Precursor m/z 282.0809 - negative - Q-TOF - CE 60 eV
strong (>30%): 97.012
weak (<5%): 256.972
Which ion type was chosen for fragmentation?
[M-H]-
State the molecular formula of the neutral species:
C13H17NO4S
Structure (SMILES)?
Cc1ccc(C(=O)NCC2(C(=O)O)CCOCC2)s1
Chemical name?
4-{[(5-methylthiophen-2-yl)formamido]methyl}oxane-4-carboxylic acid
